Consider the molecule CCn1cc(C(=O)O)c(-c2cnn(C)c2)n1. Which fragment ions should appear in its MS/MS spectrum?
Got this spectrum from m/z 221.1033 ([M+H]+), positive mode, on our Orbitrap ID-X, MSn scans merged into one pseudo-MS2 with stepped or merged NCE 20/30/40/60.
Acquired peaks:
mz:
42.0338,51.0229,93.0447,107.0239,108.0556,119.0603,120.0556,121.0396,132.0556,134.0348,148.0504,160.0379,175.0615,203.0927,221.1033
relative abundance:
177,22,22,21,34,68,149,57,27,66,318,26,1000,873,372
ann:
-,-,C5H5N2+,C5H3N2O+,-,-,-,C6H5N2O+,C7H6N3+,-,-,C7H4N4O+,C8H7N4O+,C10H11N4O+,C10H13N4O2+
